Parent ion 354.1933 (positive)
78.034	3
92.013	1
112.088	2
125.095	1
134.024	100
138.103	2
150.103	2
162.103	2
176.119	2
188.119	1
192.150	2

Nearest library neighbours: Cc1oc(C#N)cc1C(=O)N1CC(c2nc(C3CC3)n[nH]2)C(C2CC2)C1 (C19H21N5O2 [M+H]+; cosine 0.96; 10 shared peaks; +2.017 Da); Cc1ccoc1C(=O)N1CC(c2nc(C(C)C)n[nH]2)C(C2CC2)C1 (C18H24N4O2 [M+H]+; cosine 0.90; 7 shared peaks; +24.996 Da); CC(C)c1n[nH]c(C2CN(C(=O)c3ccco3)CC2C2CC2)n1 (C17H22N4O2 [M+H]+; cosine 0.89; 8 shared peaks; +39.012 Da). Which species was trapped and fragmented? [M+H]+. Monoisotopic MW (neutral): 353.1852. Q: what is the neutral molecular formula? C19H23N5O2. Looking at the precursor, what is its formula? C19H24N5O2+. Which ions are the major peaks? 134.024 C7H4NO2+. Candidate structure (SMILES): Cc1oc(C#N)cc1C(=O)N1CC(c2nc(C(C)C)n[nH]2)C(C2CC2)C1. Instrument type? Bruker timsTOF Pro 2. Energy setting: 60 eV. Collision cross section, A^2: 190.1.
